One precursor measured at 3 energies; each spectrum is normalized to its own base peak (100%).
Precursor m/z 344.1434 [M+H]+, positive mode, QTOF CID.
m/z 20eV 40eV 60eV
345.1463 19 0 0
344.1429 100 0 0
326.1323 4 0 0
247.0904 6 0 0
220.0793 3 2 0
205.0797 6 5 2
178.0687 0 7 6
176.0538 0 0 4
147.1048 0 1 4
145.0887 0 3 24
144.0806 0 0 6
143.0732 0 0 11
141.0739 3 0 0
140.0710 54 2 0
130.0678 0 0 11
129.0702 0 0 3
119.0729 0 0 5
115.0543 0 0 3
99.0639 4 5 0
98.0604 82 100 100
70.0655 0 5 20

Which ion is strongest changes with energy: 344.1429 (C18H22N3O2S+) at the low end, 98.0604 (C5H8NO+) at the high end.
1. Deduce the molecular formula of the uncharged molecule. C18H21N3O2S
2. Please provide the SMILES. O=C(CC1CCCC(=O)N1)Nc1nc2c3c(ccc2s1)CCCC3
